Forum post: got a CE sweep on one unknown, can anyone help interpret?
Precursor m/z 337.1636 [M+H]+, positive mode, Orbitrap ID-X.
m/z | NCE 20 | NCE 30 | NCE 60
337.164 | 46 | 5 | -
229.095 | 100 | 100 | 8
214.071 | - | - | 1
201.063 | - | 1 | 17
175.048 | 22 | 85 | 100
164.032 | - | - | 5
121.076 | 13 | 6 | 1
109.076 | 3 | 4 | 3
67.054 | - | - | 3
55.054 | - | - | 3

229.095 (C11H12F3N2+) dominates at low energy and 175.048 (C7H6F3N2+) at high energy.
1. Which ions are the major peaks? 229.095 C11H12F3N2+; 201.063 C9H8F3N2+; 175.048 C7H6F3N2+; 121.076 C7H9N2+
2. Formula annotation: C17H19F3N4
3. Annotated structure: CN(c1ccccn1)C1CCN(c2ccc(C(F)(F)F)cn2)CC1
4. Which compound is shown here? N-methyl-N-{1-[5-(trifluoromethyl)pyridin-2-yl]piperidin-4-yl}pyridin-2-amine
